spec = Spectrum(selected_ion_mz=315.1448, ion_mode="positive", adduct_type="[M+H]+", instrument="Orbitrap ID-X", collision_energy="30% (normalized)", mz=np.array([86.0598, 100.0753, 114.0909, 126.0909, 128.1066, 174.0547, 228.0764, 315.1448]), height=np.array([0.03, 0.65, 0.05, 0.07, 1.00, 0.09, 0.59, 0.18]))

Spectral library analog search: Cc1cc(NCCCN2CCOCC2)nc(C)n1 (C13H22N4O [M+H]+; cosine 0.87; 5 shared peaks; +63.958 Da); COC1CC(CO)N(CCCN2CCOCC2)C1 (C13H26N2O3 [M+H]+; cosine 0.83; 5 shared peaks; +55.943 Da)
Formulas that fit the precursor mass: C16H18N4O3 (-1.2 ppm), C13H27FO3S2 (-3.3 ppm), C16H21ClF2N2 (+4.4 ppm); 22 CHNOPSFCl formulas within 5 ppm
Identify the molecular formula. C16H18N4O3
Notable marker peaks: 100.0753 = methylene-morpholinium
Chemical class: Phenylpropanoids and polyketides / Coumarins and derivatives
Groups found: tertiary amine, benzene ring, morpholine
Write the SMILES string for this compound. O=c1oc2ccccc2c2c1nnn2CCCN1CCOCC1
